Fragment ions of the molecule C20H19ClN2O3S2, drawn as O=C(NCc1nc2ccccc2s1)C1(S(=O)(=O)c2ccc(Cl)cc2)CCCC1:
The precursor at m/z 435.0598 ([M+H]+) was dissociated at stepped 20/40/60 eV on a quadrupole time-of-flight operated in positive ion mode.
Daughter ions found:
m/e        Abundance
=====================
67.055     0.03
95.050     0.26
111.000    0.03
130.972    0.08
136.022    0.07
138.996    0.04
148.022    0.47
158.967    0.42
163.033    0.38
165.047    0.05
176.978    0.04
202.069    0.16
259.090    0.16
260.097    0.12
435.061    1.00
Collision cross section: 196.5
